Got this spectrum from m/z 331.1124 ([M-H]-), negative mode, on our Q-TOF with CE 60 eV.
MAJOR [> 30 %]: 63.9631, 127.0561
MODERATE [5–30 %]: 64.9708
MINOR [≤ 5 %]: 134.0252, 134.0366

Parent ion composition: C17H19N2O3S-
Major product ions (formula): 127.0561 C10H7-; 64.9708 HO2S-; 63.9631 O2S-
Suggest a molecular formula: C17H20N2O3S
Note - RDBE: 9
Present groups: sulfone, urea, benzene ring
Structure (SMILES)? CC(NC(=O)N1CCS(=O)(=O)CC1)c1cccc2ccccc12
